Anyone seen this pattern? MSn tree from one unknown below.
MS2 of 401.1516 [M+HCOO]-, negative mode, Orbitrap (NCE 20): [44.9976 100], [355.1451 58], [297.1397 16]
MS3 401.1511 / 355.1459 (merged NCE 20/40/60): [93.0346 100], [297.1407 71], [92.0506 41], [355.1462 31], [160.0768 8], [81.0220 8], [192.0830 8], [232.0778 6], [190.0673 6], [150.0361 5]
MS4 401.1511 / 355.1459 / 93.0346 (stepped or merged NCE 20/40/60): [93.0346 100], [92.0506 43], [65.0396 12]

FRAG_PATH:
C21H22FN2O5-, minus CH2O2 gives C20H20FN2O3-, minus C14H15FN2O2 gives C6H5O-
Which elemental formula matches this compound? C20H21FN2O3. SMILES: c1(F)ccc(CN2CC(CNC(=O)COc3ccccc3)CC2=O)cc1.
